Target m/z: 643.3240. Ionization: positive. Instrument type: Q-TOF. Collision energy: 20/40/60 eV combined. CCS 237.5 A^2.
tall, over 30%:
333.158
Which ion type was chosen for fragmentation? [2M+Na]+
Calculate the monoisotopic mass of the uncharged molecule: 310.1681
Candidate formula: C19H22N2O2
Major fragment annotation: 333.158 C19H22N2NaO2+
